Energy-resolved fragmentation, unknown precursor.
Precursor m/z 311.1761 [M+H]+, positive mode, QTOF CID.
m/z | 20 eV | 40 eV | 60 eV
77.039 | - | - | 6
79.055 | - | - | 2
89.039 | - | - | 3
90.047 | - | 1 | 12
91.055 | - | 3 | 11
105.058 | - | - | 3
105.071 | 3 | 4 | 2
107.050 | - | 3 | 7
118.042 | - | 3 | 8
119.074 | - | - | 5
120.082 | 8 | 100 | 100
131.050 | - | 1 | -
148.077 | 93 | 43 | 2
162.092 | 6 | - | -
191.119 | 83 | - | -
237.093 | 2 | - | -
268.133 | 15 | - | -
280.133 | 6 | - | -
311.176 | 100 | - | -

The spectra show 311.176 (C19H23N2O2+) as the strongest signal at low energy, with 120.082 (C8H10N+) taking its place at high energy.
From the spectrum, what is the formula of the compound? C19H22N2O2
Structure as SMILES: c1cccc(C2COCCN2Cc2ccc(C(=O)NC)cc2)c1
